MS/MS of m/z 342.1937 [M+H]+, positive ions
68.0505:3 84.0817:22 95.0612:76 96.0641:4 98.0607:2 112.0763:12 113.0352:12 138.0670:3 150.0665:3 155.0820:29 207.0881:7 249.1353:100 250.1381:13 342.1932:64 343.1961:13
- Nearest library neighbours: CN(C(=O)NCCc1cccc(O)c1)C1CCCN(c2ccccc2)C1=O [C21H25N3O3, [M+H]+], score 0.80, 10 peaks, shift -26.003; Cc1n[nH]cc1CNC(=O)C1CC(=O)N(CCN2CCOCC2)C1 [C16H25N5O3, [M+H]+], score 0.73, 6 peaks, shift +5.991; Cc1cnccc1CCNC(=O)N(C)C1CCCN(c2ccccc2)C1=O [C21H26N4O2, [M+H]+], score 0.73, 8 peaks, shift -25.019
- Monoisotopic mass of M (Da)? 341.1852
- what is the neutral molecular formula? C18H23N5O2
- Annotated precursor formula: C18H24N5O2+
- Neutral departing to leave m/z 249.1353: C6H7N
- Proposed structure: CN(C(=O)NCCc1cn[nH]c1)C1CCCN(c2ccccc2)C1=O
- MS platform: Bruker timsTOF Pro 2
- Which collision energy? 20/40/60 eV combined
- Collision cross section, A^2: 175.6
